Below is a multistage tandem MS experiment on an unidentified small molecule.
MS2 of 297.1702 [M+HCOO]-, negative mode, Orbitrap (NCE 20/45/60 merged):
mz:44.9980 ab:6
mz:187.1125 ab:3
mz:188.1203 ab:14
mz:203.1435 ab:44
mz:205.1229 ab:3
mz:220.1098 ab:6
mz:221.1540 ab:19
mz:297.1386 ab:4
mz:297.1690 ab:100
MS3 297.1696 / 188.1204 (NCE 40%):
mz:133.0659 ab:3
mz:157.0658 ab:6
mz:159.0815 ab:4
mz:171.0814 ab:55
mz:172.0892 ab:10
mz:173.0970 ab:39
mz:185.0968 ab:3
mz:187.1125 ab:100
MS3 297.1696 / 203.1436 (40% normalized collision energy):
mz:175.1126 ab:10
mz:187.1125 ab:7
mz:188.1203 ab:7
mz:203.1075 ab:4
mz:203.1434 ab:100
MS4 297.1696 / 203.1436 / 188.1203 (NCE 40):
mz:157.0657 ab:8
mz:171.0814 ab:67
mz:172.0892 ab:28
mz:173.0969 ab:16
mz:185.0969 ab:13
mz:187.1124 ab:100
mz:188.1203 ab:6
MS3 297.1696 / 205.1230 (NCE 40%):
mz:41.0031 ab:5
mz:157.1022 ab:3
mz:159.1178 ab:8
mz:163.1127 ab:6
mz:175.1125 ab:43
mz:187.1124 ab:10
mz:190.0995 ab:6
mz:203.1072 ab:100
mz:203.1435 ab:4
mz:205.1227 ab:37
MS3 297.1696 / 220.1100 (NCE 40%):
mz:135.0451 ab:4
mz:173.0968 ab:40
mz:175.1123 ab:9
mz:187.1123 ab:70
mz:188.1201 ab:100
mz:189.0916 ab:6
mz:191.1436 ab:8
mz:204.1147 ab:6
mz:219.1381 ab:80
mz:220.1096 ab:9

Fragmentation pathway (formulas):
C16H25O5-, minus C3H9O4 gives C13H16O-
C16H25O5-, minus C2H6O4 gives C14H19O-, minus CH3 gives C13H16O-
C16H25O5-, minus C3H8O3 gives C13H17O2-
C16H25O5-, minus C3H9O2 gives C13H16O3-
Empirical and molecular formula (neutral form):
C15H24O3
Natural-product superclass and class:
Terpenoids / Sesquiterpenoids
Enter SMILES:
C1C(O)CC2(C)C(CO)C(C)=CC(=O)C2C1(C)C
Compound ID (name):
2alpha,11-dihydroxy-6-oxodrim-7-ene
